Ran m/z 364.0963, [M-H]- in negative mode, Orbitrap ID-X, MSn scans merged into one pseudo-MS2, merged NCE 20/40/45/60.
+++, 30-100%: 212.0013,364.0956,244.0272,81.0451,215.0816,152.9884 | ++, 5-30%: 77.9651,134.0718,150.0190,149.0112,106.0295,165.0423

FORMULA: C16H19N3O5S
PRECURSOR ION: C16H18N3O5S-
FRAGMENTS: 244.0272 C9H10NO5S-, 212.0013 C8H6NO4S-, 81.0451 C4H5N2-
SMILES: COC(=O)c1ccc(OC)c(S(=O)(=O)NC2CCn3nccc3C2)c1
